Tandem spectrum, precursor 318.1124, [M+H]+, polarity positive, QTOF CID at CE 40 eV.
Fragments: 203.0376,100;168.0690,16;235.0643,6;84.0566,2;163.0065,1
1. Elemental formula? C15H16ClN5O
2. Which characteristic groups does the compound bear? methoxy, aniline nitrogen, nitrile, benzene ring, pyrrolidine, aryl chloride
3. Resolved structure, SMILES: c1c(N2CC(OC)CC2c2nncn2C)ccc(C#N)c1Cl
